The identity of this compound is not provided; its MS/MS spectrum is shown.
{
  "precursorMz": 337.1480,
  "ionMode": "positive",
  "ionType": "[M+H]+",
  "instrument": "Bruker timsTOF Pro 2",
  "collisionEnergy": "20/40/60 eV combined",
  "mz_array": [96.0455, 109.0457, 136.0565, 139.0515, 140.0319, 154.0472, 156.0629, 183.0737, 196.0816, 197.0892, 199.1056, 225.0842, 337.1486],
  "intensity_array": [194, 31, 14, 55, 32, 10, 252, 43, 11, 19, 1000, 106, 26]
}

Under [M+H]+, neutral M equals 337.1480 - 1.0073 = 336.1407 Da.
Against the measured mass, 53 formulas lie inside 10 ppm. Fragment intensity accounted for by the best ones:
C11H16N10O3 +0.1 ppm, 98%
C11H24N6O2S2 +1.5 ppm, 98%
C16H18F2N4O2 +2.8 ppm, 100%
C11H19ClF2N8 +5.3 ppm, 100%
No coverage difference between C16H18F2N4O2 and C11H19ClF2N8 was observed; formula = C16H18F2N4O2 (+2.8 ppm, RDBE 9).
Identify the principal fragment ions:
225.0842 C11H11F2N2O+, loss of C5H8N2O
199.1056 C10H13F2N2+, loss of C6H6N2O2
183.0737 C9H9F2N2+, loss of C7H10N2O2
156.0629 C8H8F2N+, loss of C8H11N3O2
140.0319 C7H4F2N+, loss of C9H15N3O2
139.0515 C6H7N2O2+, loss of C10H12F2N2
Substructures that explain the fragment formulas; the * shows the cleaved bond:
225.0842 *C(=O)N1CCN(c2cc(F)ccc2F)CC1
199.1056 *N1CCN(c2cc(F)ccc2F)CC1
139.0515 *C(=O)NCc1ncoc1C
The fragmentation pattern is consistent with Cc1ocnc1CNC(=O)N1CCN(c2cc(F)ccc2F)CC1, formula C16H18F2N4O2.
